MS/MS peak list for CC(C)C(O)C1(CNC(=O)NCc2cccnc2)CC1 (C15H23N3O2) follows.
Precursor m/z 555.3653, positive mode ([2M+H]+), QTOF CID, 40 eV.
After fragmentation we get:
{260.1754 : 100 / 126.1283 : 57 / 135.0570 : 40 / 109.1003 : 12 / 152.0820 : 9 / 204.1123 : 7 / 69.0686 : 5}
